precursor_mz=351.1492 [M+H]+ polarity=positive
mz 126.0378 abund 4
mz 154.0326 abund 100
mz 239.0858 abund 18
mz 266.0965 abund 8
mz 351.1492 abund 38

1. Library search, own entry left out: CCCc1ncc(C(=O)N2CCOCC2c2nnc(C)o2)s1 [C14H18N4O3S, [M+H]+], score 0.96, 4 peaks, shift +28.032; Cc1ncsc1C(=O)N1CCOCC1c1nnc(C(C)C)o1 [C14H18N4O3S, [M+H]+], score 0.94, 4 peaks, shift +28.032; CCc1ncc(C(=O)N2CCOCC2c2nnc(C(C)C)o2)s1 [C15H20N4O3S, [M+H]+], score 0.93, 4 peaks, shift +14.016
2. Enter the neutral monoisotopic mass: 350.1413
3. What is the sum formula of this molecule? C16H22N4O3S
4. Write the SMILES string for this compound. CCCc1ncc(C(=O)N2CCOCC2c2nnc(C(C)C)o2)s1
5. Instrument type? Bruker timsTOF Pro 2
6. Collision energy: 20 eV
7. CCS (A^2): 189.2
